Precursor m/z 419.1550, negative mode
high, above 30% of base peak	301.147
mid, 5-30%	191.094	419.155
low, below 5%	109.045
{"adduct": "[M-H]-", "candidate_formulas": "C20H25FN4O3S (-2.1 ppm), C10H23ClF6N8O (+8.4 ppm), C26H20N4O2 (+8.7 ppm), C19H30Cl2N2O4 (+9.6 ppm); 177 CHNOPSFCl formulas within 10 ppm", "formula": "C20H25FN4O3S", "smiles": "Cc1cc(NC(=O)CN(Cc2cccc(F)c2)C2CC2)n(C2CCS(=O)(=O)C2)n1", "instrument": "Bruker timsTOF Pro 2", "collision_energy": "20 eV", "ccs": "204.1"}
